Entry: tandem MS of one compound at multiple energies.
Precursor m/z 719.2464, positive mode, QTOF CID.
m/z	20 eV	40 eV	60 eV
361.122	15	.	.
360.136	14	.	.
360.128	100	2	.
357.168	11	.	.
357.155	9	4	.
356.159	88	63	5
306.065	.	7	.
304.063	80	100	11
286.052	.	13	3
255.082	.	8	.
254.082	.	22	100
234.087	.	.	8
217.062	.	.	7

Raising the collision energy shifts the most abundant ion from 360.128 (C19H22NO4S+) to 254.082 (C15H12NO3+).
ADDUCT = [2M+H]+
FORMULA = C19H21NO4S
SMILES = CC(C)(C)S(=O)Cc1cccc(NC(=O)c2ccc(C(=O)O)cc2)c1
